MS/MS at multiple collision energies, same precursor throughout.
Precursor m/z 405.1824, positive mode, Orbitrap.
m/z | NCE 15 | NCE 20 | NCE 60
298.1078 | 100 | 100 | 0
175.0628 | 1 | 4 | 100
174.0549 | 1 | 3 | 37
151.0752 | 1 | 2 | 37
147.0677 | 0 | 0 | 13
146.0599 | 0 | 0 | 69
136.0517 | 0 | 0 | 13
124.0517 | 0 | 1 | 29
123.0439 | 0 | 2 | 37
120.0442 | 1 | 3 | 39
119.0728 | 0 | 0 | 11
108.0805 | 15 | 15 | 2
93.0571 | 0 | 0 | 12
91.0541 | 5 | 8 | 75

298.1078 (C17H16NO4+) dominates at low energy and 175.0628 (C10H9NO2+) at high energy.
By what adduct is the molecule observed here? [M+H]+
Exercise: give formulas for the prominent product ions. 298.1078 C17H16NO4+; 175.0628 C10H9NO2+; 174.0549 C10H8NO2+; 151.0752 C9H11O2+; 147.0677 C9H9NO+; 146.0599 C9H8NO+; 136.0517 C8H8O2+; 124.0517 C7H8O2+
Formula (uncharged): C24H24N2O4
Translate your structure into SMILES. COc1ccc(OC(C)C(=O)Nc2ccccc2C(=O)NCc2ccccc2)cc1
